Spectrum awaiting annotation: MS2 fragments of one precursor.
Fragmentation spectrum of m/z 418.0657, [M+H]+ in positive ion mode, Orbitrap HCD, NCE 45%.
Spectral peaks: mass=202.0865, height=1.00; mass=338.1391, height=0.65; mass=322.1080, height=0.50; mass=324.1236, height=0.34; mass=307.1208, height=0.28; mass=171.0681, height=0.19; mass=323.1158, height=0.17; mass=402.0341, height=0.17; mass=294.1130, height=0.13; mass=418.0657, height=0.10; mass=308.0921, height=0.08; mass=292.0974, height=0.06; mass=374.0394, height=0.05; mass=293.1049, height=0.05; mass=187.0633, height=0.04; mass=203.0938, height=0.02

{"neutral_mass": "417.0576", "formula": "C20H20BrNO4", "class": "Organoheterocyclic compounds > Isoquinolines and derivatives > Benzylisoquinolines", "name": "1-(2-bromo-4,5-dimethoxybenzyl)-6,7-dimethoxyisoquinoline", "smiles": "c1cnc(Cc2cc(OC)c(OC)cc2Br)c2cc(OC)c(OC)cc12"}
